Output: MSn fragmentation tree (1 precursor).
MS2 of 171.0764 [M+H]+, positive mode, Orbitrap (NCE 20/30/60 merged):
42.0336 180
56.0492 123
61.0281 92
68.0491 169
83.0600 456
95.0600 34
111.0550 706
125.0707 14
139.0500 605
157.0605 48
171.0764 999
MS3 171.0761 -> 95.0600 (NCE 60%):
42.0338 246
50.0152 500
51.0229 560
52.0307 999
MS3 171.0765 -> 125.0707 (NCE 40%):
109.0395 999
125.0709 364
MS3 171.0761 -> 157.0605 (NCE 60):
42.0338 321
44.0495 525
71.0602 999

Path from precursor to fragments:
C7H11N2O3+ -(C2H4O3)-> C5H7N2+
C7H11N2O3+ -(CH2O2)-> C6H9N2O+
C7H11N2O3+ -(CH2)-> C6H9N2O3+
Give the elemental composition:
C7H10N2O3
Title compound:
2-methoxy-2-(1-methyl-1H-pyrazol-4-yl)acetic acid
Candidate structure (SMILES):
COC(C(=O)O)c1cnn(C)c1
